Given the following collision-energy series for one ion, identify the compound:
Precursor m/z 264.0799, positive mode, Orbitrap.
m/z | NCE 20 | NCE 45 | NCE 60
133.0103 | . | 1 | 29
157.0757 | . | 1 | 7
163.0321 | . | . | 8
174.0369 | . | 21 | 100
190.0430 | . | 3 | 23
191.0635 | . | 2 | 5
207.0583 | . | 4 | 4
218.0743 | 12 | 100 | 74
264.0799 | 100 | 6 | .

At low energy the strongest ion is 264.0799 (C12H14N3O2S+), but at high energy 174.0369 (C10H8NS+) outgrows it.
Which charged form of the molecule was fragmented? [M+H]+
Top-ranked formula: C12H13N3O2S
Deduced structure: O=C(O)CNc1ncnc2sc3c(c12)CCCC3
